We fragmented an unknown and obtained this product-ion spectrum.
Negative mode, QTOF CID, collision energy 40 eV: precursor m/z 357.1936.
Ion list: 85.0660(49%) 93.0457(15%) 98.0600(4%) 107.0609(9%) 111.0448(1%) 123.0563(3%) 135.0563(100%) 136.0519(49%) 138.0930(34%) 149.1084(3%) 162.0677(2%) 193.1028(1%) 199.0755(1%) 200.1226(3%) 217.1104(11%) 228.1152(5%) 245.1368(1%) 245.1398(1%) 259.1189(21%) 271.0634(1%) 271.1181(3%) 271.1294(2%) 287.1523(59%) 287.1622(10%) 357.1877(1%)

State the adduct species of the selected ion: [M-H]-. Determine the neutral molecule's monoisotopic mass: 358.2005. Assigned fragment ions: 287.1523 C15H19N4O2-, 135.0563 C7H7N2O-, 85.0660 C5H9O-. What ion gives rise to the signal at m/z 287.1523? C15H19N4O2-. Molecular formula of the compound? C19H26N4O3. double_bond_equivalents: 9. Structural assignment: Cc1cnc(C(=O)N2CCC(NC(=O)CC3(O)CCC3)C23CCC3)cn1.
